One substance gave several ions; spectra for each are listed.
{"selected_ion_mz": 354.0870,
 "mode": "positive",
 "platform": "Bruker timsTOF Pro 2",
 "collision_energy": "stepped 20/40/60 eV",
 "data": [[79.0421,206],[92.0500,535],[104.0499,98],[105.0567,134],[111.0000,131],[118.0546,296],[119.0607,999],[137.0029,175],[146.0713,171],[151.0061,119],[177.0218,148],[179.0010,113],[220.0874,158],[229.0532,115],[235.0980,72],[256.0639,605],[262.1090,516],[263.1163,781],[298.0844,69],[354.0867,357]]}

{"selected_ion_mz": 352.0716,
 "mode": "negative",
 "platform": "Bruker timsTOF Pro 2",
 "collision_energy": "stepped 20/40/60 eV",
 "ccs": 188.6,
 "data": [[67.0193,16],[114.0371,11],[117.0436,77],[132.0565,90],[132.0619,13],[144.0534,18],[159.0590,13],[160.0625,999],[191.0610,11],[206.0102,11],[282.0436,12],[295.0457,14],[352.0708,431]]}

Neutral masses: 353.0797 from 354.0870 as [M+H]+, 353.0789 from 352.0716 as [M-H]-.
- What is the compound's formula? C16H12ClN7O
- Write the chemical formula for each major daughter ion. from the [M-H]- precursor, 160.0625 C7H6N5-
- Which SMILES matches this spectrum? n1oc(Cn2nnnc2Cc2ccccn2)nc1-c1ccc(Cl)cc1
